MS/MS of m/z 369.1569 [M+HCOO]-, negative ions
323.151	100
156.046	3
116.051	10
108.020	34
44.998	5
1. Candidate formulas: C18H20N4O2 (+0.2 ppm), C10H22ClFN8O (-0.7 ppm), C13H23F3N4S (-2.6 ppm), C11H17FN10O (+5.0 ppm); 18 CHNOPSFCl formulas within 5 ppm
2. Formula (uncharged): C18H20N4O2
3. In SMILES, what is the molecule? O=C(Cn1ccc2ccccc21)Nc1cnn(C2CCOCC2)c1
4. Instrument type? Orbitrap ID-X
5. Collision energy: stepped or merged NCE 15/20/60
